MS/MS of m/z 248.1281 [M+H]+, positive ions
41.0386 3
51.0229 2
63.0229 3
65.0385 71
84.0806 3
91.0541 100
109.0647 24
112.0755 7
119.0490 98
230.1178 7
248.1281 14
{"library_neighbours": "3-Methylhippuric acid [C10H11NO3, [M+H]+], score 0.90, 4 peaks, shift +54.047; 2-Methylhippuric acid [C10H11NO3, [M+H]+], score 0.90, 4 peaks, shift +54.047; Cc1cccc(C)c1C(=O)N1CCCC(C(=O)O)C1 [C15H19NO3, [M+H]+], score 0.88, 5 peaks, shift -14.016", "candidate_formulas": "C14H17NO3 (-0.1 ppm), C12H19F2NS (+0.8 ppm), C9H18ClN5O (+3.4 ppm); 6 CHNOPSFCl formulas within 5 ppm", "formula": "C14H17NO3", "neutral_losses": "H2O (water) to 230.1178", "diagnostic_ions": "84.0806 = tetrahydropyridinium (piperidine type)", "rdbe": "7", "groups": "carboxylic acid, amide, benzene ring, piperidine", "smiles": "Cc1ccc(C(=O)N2CCCC(C(=O)O)C2)cc1", "instrument": "Orbitrap ID-X, MSn scans merged into one pseudo-MS2", "collision_energy": "NCE 20/30/40/60 merged"}
